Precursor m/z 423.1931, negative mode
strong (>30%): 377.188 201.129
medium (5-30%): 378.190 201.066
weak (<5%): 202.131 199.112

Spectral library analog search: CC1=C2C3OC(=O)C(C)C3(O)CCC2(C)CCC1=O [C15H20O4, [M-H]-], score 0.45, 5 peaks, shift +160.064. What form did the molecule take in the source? [M+HCOO]-. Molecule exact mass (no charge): 378.1943. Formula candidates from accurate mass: C23H26N2O3 (+1.5 ppm), C21H31O4P (-2.9 ppm), C10H29Cl2FN10 (+3.0 ppm), C18H32F2N2S2 (-6.9 ppm), C11H23F5N8O (+9.0 ppm); 63 CHNOPSFCl formulas within 10 ppm. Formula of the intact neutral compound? C23H26N2O3. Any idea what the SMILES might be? CC(C)c1ccc2c(c1)C1(CCO2)CC1C(=O)NCc1ccc(C(N)=O)cc1. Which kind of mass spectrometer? Bruker timsTOF Pro 2. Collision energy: stepped 20/40/60 eV. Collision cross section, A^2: 209.6.
